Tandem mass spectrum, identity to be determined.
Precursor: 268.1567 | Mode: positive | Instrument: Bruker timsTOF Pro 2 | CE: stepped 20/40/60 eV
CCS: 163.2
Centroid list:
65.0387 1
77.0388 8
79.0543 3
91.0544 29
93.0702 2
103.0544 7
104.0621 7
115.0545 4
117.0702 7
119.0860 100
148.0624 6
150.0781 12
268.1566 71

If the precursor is [M+H]+, then M = 268.1567 - 1.0073 = 267.1494 Da.
There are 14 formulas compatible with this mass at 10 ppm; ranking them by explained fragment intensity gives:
C12H18FN5O -0.4 ppm, 100%
C15H17N5 +3.8 ppm, 100%
C12H21N5S -8.8 ppm, 100%
Result: C15H17N5 (+3.8 ppm, RDBE 10). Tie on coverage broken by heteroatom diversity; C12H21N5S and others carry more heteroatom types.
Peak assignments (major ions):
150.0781 C6H8N5+, loss of C9H10
148.0624 C6H6N5+, loss of C9H12
119.0860 C9H11+, loss of C6H7N5
117.0702 C9H9+, loss of C6H9N5
115.0545 C9H7+, loss of C6H11N5
104.0621 C8H8+, loss of C7H10N5
103.0544 C8H7+, loss of C7H11N5
91.0544 C7H7+, loss of C8H11N5; benzyl/tropylium
77.0388 C6H5+, loss of C9H13N5; phenyl
Possible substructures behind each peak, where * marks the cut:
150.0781 *N(C)c1ncnc2[nH]ncc12
148.0624 *N(C)c1ncnc2[nH]ncc12
119.0860 *Cc1cc(C)ccc1C
117.0702 *Cc1cc(C)ccc1C
In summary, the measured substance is Cc1ccc(C)c(CN(C)c2ncnc3[nH]ncc23)c1, of composition C15H17N5.
